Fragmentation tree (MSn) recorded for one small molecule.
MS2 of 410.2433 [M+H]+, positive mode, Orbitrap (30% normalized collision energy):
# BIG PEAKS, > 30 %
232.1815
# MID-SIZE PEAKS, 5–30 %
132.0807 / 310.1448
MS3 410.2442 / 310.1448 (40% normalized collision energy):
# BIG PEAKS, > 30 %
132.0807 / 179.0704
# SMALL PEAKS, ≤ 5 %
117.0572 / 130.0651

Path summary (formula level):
C24H32N3O3+, minus C5H12N2 gives C19H20NO3+
Write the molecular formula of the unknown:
C24H31N3O3
Which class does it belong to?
Benzenoids > Benzene and substituted derivatives > Benzoic acids and derivatives
Structure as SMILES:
CC(C)c1cc(C(=O)N2Cc3ccc(CN4CCN(C)CC4)cc3C2)c(O)cc1O
So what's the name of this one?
Onalespib
